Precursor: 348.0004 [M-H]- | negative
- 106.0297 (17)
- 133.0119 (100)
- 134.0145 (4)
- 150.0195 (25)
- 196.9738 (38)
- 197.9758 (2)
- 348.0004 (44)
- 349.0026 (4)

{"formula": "C15H11NO5S2", "precursor_ion": "C15H10NO5S2-", "smiles": "O=C(O)c1ccc(NS(=O)(=O)c2csc3ccccc23)c(O)c1", "name": "4-(1-benzothiophene-3-sulfonamido)-3-hydroxybenzoic acid", "instrument": "Bruker timsTOF Pro 2", "collision_energy": "stepped 20/40/60 eV", "ccs": "173.6"}
